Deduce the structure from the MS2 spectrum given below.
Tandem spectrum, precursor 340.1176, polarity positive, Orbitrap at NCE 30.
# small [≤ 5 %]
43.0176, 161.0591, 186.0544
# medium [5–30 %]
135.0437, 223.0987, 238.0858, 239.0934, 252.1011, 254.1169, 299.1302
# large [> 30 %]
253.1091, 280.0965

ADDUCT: [M+H]+
NEUTRAL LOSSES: C2H4O2 (acetic acid) to 280.0965
FORMULA: C19H17NO5
SMILES: COc1ccc(-c2noc(CC(=O)O)c2-c2ccc(OC)cc2)cc1
NAME: mofezolac
